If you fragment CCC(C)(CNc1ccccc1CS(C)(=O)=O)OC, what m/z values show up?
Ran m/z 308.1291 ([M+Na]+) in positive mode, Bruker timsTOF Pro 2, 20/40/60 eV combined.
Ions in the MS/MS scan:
> 30 %: 228.1363 [C13H19NNaO+], 206.1550 [C13H20NO+], 174.1290 [C12H16N+], 118.0664 [C8H8N+], 91.0545 [C7H7+]. 5–30 %: 308.1264 [C14H23NNaO3S+], 159.1032, 144.0815, 132.0808 [C9H10N+], 130.0666, 117.0587 [C8H7N+]. ≤ 5 %: 229.1454 [C13H20NNaO+], 158.0974, 146.0955 [C10H12N+], 145.0893 [C10H11N+], 106.0673.
Collision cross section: 168.4
